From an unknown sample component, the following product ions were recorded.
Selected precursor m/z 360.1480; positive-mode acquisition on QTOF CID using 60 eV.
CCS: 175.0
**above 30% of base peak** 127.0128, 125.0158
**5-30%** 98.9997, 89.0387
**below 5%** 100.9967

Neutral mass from [M+H]+: 360.1480 - 1.0073 = 359.1407 Da.
Of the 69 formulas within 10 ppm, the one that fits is C19H22ClN3O2 (+1.9 ppm, RDBE 10).
Product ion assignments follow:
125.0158 C7H6Cl+, loss of C12H17N3O2; chlorobenzyl
89.0387 C7H5+, loss of C12H18ClN3O2
Structure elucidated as CCn1nc(C(=O)N(Cc2ccccc2Cl)C2CCCC2)ccc1=O; its formula is C19H22ClN3O2.
